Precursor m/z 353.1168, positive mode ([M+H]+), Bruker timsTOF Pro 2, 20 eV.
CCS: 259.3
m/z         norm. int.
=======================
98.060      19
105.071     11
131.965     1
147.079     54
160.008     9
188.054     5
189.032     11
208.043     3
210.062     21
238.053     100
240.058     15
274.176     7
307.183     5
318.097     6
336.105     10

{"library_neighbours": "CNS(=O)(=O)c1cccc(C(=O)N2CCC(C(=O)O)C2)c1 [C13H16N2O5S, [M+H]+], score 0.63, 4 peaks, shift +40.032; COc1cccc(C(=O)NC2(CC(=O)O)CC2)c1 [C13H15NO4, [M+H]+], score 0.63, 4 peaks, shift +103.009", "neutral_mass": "352.1093", "candidate_formulas": "C16H20N2O5S (+0.7 ppm), C9H15ClF2N10O (+2.4 ppm), C9H20F3N4O5P (-8.0 ppm), C9H20F4N6S2 (-9.0 ppm); 102 CHNOPSFCl formulas within 10 ppm", "formula": "C16H20N2O5S", "fragments": "238.053 C11H12NO3S+; 189.032 C6H9N2O3S+; 147.079 C10H11O+; 105.071 C8H9+; 98.060 C5H8NO+", "smiles": "Cc1ccc(CC(CNS(=O)(=O)c2c(C)noc2C)C(=O)O)cc1"}
